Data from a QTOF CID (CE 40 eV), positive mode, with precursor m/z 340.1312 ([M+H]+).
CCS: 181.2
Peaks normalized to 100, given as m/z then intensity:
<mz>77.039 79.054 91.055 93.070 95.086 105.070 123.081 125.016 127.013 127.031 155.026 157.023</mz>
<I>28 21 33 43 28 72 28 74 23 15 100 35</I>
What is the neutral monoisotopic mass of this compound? 339.1237. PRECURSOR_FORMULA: C17H23ClNO4+. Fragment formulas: 155.026 C8H8ClO+; 125.016 C7H6Cl+; 105.070 C8H9+; 93.070 C7H9+; 91.055 C7H7+. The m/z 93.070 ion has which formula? C7H9+. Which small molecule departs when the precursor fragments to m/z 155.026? C9H15NO3. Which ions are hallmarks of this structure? 125.016 = chlorobenzyl, 77.039 = phenyl. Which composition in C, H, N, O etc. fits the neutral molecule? C17H22ClNO4. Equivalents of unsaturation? 7. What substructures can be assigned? amide, alcohol, benzene ring, aryl chloride. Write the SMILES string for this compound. Cc1cc(Cl)ccc1OCC(=O)NC1CC(O)C12CCOCC2.
